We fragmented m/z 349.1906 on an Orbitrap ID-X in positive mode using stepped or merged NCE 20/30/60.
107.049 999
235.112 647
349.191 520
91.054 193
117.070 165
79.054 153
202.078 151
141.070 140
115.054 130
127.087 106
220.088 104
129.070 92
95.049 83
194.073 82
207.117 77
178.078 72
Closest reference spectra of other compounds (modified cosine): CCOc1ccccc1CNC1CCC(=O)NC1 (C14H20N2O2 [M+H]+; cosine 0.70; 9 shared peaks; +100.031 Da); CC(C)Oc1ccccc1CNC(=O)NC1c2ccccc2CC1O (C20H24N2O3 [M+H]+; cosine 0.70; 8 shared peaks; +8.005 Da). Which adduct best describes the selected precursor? [M+H]+. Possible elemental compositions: C14H28N4O4S (+0.6 ppm), C14H25F5N2O2 (-0.8 ppm), C22H24N2O2 (-1.3 ppm), C17H24F4N2O (+2.4 ppm), C17H27F3N2S (-4.0 ppm); 21 CHNOPSFCl formulas within 5 ppm. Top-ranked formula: C22H24N2O2. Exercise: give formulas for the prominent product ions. 235.112 C17H15O+; 117.070 C9H9+; 107.049 C7H7O+; 91.054 C7H7+; 79.054 C6H7+. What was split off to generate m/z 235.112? C5H10N2O. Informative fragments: 91.054 = benzyl/tropylium. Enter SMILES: CN(CCC=C1c2ccccc2COc2ccccc21)C1CCNC1=O.
